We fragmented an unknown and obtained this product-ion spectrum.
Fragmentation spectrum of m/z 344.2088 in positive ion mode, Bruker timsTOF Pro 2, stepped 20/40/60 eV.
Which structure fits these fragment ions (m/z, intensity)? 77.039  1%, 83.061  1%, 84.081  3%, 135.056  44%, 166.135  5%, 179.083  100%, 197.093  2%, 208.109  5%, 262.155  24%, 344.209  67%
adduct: [M+H]+
formula: C18H25N5O2
smiles: Cc1ccn(C2CCN(C(=O)c3n[nH]c4c3CC(C)OC4C)CC2)n1
